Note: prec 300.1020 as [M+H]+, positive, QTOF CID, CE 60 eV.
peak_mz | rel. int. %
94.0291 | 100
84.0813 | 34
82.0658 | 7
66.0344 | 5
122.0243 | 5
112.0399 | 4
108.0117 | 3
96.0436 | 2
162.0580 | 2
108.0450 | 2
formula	C12H17N3O4S
smiles	CS(=O)(=O)N1CCC(CNC(=O)c2ncccc2O)C1
